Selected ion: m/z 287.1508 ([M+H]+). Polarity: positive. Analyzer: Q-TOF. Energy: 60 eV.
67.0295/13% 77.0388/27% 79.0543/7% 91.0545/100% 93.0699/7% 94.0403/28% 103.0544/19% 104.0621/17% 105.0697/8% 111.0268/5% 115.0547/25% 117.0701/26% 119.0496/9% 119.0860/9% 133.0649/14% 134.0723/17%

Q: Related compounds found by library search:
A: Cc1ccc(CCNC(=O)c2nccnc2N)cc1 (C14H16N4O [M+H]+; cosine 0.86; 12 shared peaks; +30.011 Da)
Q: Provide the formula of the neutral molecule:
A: C15H18N4O2
Q: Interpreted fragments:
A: 94.0403 C4H4N3+, 91.0545 C7H7+, 77.0388 C6H5+
Q: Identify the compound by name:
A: 3-amino-N-[2-(2-methoxy-5-methylphenyl)ethyl]pyrazine-2-carboxamide
Q: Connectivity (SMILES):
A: COc1ccc(C)cc1CCNC(=O)c1nccnc1N
